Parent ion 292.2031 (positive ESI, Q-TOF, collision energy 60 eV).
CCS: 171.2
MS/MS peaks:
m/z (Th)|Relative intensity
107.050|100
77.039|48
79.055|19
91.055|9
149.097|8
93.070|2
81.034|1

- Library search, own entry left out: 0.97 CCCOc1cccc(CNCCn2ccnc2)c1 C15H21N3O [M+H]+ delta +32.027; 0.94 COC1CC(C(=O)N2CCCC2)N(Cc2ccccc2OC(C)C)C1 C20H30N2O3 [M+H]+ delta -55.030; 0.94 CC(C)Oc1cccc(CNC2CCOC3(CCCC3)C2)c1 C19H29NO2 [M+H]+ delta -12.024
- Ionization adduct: [M+H]+
- Neutral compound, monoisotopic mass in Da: 291.1947
- Which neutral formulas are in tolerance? C16H25N3O2 (+3.9 ppm), C11H26ClN7 (+6.9 ppm), C11H23F2N7 (-8.5 ppm); 10 CHNOPSFCl formulas within 10 ppm
- What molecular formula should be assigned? C16H25N3O2
- Fragment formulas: 149.097 C10H13O+; 107.050 C7H7O+; 91.055 C7H7+; 79.055 C6H7+; 77.039 C6H5+
- Diagnostic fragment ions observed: 91.055 = benzyl/tropylium, 77.039 = phenyl
- What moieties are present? tertiary amine, urea, benzene ring
- What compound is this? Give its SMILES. C(CC)Oc1cccc(CN2CCCN(C(N)=O)CC2)c1
